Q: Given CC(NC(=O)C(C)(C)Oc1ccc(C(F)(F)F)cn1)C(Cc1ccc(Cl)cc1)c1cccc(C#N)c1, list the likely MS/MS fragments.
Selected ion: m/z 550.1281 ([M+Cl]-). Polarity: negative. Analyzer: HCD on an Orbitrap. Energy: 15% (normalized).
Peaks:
550.1262:100 514.1498:17[C27H24ClF3N3O2-] 162.0172:7[C6H3F3NO-] 428.1133:3
